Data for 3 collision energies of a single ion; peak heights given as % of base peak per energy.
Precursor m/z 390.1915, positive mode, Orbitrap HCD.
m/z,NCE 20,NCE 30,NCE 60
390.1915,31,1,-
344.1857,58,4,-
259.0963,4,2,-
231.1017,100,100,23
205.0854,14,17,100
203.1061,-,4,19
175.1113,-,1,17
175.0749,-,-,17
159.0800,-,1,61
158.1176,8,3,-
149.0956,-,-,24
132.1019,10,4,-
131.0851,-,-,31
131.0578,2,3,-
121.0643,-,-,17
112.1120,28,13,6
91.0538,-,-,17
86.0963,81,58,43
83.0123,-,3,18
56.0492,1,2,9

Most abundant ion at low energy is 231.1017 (C14H15O3+); at high energy it is 205.0854 (C12H13O3+).
adduct: [M+H]+
fragments: 344.1857 C20H26NO4+; 231.1017 C14H15O3+; 205.0854 C12H13O3+; 203.1061 C13H15O2+; 175.1113 C12H15O+; 175.0749 C11H11O2+; 159.0800 C11H11O+; 131.0851 C10H11+
formula: C21H27NO6
class: Carboxylic acids and derivatives
smiles: Cc1c(C)c2ccc(OC(C)C(=O)NC(CC(C)C)C(=O)O)c(C)c2oc1=O
